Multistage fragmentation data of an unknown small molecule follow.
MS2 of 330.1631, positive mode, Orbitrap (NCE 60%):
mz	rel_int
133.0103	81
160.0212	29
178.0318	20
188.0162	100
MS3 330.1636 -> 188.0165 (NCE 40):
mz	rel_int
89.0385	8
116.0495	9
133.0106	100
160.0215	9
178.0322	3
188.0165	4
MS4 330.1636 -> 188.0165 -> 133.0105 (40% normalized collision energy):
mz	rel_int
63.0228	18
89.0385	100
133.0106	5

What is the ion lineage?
C18H24N3OS+ -(C8H18N2)-> C10H6NOS+ -(C2HNO)-> C8H5S+
Ionized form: [M+H]+
Which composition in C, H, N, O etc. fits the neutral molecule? C18H23N3OS
Give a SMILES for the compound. CC(C)CN1CCN(C(=O)c2ccc(-c3cccs3)nc2)CC1
Assigned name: 1-(2-METHYLPROPYL)-4-[6-(THIOPHEN-2-YL)PYRIDINE-3-CARBONYL]PIPERAZINE
